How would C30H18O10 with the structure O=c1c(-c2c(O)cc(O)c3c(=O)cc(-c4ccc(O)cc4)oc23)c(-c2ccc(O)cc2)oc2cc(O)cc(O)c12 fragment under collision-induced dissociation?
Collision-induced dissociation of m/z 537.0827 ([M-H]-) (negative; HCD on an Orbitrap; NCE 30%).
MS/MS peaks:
- MAJOR (>30%): 151.0036
- MODERATE (5-30%): 385.0693 / 443.0387
- MINOR (<5%): 93.0346 / 107.0139 / 537.0800
